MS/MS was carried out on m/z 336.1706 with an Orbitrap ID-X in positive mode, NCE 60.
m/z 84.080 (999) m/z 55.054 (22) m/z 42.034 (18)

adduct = [M+H]+
formula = C20H21N3O2
rdbe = 12
groups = tertiary amine, benzene ring, pyrrolidine
name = 3-(4-(benzyloxy)phenyl)-5-(pyrrolidin-1-ylmethyl)-1,2,4-oxadiazole
smiles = C1CCN(Cc2nc(-c3ccc(OCc4ccccc4)cc3)no2)C1
